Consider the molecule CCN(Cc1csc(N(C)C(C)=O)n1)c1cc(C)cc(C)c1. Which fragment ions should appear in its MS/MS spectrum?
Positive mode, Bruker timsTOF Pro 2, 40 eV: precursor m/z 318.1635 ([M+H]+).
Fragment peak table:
s (> 30 %): 127.0329 [C5H7N2S+],128.0188
m (5–30 %): 83.0612,100.0223 [C4H6NS+],134.0973 [C9H12N+],169.0439 [C7H9N2OS+],171.1047,186.1285
